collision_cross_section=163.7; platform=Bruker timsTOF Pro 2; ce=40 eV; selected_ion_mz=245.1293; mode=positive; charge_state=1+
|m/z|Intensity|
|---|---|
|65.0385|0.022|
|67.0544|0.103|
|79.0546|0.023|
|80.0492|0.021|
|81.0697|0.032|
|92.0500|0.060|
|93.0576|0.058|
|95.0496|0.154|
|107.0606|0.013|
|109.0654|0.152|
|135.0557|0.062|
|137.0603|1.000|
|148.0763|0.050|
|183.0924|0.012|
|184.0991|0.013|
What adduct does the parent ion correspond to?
[M+H]+
Which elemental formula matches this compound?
C14H16N2O2
Proposed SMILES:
Cc1oc(C)c(C(=O)NCc2cccnc2)c1C
